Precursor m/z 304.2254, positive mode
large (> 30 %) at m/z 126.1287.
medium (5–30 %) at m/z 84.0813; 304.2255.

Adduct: [M+H]+
Neutral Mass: 303.2171
Candidate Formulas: C14H30ClN5 (-2.8 ppm), C15H25N7 (+3.2 ppm), C14H29N3O4 (+7.6 ppm), C12H29N7S (-7.9 ppm), C16H30FNO3 (-9.4 ppm); 8 CHNOPSFCl formulas within 10 ppm
Formula: C15H25N7
Fragments: 126.1287 C8H16N+; 84.0813 C5H10N+
Groups: tertiary amine; piperidine; pyrazole; pyrimidine
Smiles: CC(C)N1CCC(N(C)c2nc(N)c3cnn(C)c3n2)CC1
Instrument: Bruker timsTOF Pro 2
Collision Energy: stepped 20/40/60 eV
Ccs: 170.7
